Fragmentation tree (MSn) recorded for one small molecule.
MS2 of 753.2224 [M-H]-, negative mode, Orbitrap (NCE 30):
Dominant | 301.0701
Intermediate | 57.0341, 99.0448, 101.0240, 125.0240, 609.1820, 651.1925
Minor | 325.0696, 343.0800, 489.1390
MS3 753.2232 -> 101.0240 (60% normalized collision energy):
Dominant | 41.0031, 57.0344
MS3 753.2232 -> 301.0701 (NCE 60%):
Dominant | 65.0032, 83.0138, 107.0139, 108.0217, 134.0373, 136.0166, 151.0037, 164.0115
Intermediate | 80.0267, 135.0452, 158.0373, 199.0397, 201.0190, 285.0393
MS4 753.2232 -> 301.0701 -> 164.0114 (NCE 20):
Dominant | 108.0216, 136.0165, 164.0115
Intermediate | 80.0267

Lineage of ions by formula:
C34H41O19- -(C30H36O16)-> C4H5O3-
C34H41O19- -(C18H28O13)-> C16H13O6- -(C8H9O2)-> C8H4O4-
Q: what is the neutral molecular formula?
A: C34H42O19
Q: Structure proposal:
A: COc1cc(C2CC(=O)c3c(O)cc(OC4OC(COC(=O)CC(C)(O)CC(=O)O)C(O)C(O)C4OC4OC(C)C(O)C(O)C4O)cc3O2)ccc1O
